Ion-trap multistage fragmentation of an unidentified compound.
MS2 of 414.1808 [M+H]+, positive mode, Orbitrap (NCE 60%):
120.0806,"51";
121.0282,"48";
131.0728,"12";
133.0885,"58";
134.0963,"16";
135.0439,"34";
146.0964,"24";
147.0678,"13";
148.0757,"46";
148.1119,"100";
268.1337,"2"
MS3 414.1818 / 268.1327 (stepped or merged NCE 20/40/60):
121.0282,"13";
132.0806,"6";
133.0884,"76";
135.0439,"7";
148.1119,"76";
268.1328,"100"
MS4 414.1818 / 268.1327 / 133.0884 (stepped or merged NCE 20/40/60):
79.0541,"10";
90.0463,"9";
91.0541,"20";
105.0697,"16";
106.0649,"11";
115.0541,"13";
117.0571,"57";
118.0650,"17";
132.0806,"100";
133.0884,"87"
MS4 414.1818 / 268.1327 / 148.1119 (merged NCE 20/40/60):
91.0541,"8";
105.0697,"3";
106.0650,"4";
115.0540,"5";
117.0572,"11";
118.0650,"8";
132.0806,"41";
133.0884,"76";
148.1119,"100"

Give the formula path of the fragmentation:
C25H24N3O3+, minus C8H6N2O gives C17H18NO2+, minus C8H7O2 gives C9H11N+
C25H24N3O3+, minus C8H6N2O gives C17H18NO2+, minus C7H4O2 gives C10H14N+
Formula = C25H23N3O3
Smiles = c1ccc(C)c(NC(=O)COc2ccccc2C(=O)Nc2ccc(C#N)cc2)c1CC
